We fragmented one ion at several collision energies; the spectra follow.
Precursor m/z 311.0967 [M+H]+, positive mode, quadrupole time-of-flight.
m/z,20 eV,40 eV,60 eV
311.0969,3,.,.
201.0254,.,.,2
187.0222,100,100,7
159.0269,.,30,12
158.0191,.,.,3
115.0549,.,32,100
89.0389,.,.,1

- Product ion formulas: 187.0222 C11H7OS+; 159.0269 C10H7S+
- Which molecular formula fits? C16H14N4OS
- Predicted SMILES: O=C(c1sccc1-c1ccccc1)N1CC(n2ccnn2)C1
